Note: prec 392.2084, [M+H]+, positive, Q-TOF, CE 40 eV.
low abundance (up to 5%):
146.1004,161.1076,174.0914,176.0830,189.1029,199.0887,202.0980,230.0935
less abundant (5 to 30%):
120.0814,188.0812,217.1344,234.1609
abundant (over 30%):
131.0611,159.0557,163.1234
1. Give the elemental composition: C22H25N5O2
2. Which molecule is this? 2-(1H-indazol-6-yl)-N-[3-oxo-3-(4-phenylpiperazin-1-yl)propyl]acetamide
3. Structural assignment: O=C(Cc1ccc2cn[nH]c2c1)NCCC(=O)N1CCN(c2ccccc2)CC1
